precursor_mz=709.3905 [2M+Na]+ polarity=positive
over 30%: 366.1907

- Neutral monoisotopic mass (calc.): 343.2008
- What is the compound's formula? C18H25N5O2
- What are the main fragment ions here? 366.1907 C18H25N5NaO2+
- Instrument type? Bruker timsTOF Pro 2
- Which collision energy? 20 eV
- Collision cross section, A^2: 267.0
